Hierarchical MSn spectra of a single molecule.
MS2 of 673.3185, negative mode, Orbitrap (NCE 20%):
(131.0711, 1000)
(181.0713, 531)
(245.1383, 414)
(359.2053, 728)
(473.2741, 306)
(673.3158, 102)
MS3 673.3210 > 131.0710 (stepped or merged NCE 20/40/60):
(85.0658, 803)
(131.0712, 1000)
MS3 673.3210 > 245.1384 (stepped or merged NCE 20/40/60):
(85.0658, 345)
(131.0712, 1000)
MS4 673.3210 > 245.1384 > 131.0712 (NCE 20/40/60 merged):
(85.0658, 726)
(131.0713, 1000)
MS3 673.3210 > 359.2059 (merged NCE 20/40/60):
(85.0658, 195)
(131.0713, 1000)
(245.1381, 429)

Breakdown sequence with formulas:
C30H54ClO14- -(C24H43ClO11)-> C6H11O3-
C30H54ClO14- -(C18H33ClO9)-> C12H21O5- -(C6H10O2)-> C6H11O3-
C30H54ClO14- -(C12H23ClO7)-> C18H31O7-
{"adduct": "[M+Cl]-", "formula": "C30H54O14", "smiles": "OC(COC(=O)C(OC(=O)C(OC(=O)C(OC(=O)C(O)C(C)CC)C(C)CC)C(C)CC)C(C)CC)C(O)C(O)C(O)CO"}
